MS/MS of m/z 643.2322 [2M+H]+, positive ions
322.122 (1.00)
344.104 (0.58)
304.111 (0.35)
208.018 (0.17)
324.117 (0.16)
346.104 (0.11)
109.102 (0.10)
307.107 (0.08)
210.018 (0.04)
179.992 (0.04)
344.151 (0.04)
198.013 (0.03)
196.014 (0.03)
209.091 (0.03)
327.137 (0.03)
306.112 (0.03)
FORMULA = C17H20ClNO3
FRAGMENTS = 208.018 C10H7ClNO2+; 109.102 C8H13+
SMILES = C(NC(=O)c1cc2cc(Cl)ccc2o1)C1CCCC(CO)C1
INSTRUMENT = Bruker timsTOF Pro 2
COLLISION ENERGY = 40 eV
CCS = 242.4
